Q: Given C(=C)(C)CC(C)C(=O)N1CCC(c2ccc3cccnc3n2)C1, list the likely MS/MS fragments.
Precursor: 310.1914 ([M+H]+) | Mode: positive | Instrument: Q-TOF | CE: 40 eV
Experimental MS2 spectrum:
peak 171.0920 I=100
peak 200.1187 I=22
peak 169.0762 I=16
peak 83.0855 I=16
peak 201.1164 I=5
peak 183.0922 I=4
peak 310.1917 I=3
peak 292.1806 I=2
